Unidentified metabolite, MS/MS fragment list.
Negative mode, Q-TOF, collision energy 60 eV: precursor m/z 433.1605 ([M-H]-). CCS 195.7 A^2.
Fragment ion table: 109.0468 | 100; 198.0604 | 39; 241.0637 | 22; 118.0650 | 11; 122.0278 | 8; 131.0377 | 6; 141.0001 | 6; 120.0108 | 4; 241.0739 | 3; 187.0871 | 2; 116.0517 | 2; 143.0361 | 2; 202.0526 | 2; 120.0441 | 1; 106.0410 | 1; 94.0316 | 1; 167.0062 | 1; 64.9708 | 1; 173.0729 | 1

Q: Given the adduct [M-H]-, what is the neutral mass? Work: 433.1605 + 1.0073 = 434.1678 Da.
Accurate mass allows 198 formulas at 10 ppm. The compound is C22H27FN2O4S (+0.5 ppm, 10 rings plus double bonds).
Observed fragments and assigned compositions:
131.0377 C8H5NO-, loss of C14H21FNO3S
122.0278 C3H8NO2S-, loss of C19H18FNO2
118.0650 C8H8N-, loss of C14H18FNO4S
109.0468 C7H6F-, loss of C15H20N2O4S
Rough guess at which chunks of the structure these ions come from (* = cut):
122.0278 *S(=O)(=O)NC(C)C
109.0468 *Cc1ccccc1F
The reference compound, c1(C(=O)N2CCC(O)(Cc3ccccc3F)CC2)cccc(S(=O)(=O)NC(C)C)c1, has the formula C22H27FN2O4S.
